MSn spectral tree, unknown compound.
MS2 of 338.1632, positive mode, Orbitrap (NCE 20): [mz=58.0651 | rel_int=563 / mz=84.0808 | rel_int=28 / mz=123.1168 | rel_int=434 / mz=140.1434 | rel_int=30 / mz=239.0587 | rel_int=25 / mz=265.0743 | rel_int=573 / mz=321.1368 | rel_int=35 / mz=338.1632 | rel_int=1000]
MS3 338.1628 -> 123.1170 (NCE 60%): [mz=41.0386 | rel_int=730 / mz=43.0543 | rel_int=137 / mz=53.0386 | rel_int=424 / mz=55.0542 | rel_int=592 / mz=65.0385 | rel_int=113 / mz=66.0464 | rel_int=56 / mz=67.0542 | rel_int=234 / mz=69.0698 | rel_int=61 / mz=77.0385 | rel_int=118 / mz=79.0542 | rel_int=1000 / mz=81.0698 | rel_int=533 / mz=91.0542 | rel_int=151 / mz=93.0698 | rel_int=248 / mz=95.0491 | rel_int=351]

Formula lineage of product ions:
C17H25ClN3O2+ -(C8H10ClN3O2)-> C9H15+
Question: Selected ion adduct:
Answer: [M+H]+
Question: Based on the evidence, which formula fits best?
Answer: C17H24ClN3O2
Question: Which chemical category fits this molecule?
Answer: Carboxylic acids and derivatives / Amino acids, peptides, and analogues
Question: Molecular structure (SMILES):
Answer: CC1(C)CC(NC(=O)C(=O)Nc2ccc(Cl)cc2)CC(C)(C)N1
